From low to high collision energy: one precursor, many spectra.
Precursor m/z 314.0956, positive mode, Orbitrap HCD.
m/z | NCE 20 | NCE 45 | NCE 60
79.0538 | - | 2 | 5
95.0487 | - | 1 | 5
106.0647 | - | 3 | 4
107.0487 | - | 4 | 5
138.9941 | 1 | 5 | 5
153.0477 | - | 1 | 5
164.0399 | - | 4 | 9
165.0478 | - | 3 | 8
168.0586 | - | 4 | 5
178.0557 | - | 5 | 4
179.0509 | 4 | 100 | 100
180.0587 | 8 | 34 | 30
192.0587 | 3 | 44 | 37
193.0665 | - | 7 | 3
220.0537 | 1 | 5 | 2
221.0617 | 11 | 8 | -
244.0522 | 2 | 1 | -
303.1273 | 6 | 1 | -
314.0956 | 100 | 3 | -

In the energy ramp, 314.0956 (C16H16N3O2S+) starts as the base peak and 179.0509 (C8H9N3S+) ends as it.
1. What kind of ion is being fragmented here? [M+H]+
2. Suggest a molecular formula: C16H15N3O2S
3. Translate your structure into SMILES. Cc1cc(C)c2sc(NC(=O)COc3ccccc3)nc2n1
